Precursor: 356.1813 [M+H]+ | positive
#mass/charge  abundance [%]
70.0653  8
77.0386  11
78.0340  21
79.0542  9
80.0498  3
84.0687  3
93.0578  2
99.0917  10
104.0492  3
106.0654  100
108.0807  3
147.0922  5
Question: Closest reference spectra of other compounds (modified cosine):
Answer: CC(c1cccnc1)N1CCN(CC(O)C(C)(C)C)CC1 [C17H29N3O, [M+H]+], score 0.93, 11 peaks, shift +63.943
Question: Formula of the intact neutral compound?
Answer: C15H20F3N7
Question: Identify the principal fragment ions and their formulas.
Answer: 106.0654 C7H8N+, 78.0340 C5H4N+, 77.0386 C6H5+
Question: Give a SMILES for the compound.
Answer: CC(c1cccnc1)N1CCN(Cc2nnnn2CC(F)(F)F)CC1
Question: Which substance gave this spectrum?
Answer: 1-[1-(pyridin-3-yl)ethyl]-4-{[1-(2,2,2-trifluoroethyl)-1H-1,2,3,4-tetrazol-5-yl]methyl}piperazine
Question: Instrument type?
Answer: Bruker timsTOF Pro 2
Question: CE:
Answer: 60 eV
Question: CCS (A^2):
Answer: 175.6
